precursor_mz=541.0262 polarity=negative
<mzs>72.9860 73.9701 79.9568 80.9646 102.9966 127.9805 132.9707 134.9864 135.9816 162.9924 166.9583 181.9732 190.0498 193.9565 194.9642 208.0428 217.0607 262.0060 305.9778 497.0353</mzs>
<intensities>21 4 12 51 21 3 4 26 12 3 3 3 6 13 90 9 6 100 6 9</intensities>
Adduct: [M-H]-
Neutral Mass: 542.0348
Formula: C18H18N6O8S3
Neutral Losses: CO2 (carbon dioxide) to 497.0353
Diagnostic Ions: 79.9568 = SO3 radical anion
Name: Cefonicid
Smiles: O=C(O)C1=C(CSc2nnnn2CS(=O)(=O)O)CSC2C(NC(=O)C(O)c3ccccc3)C(=O)N12
Instrument: Orbitrap ID-X
Collision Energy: NCE 30
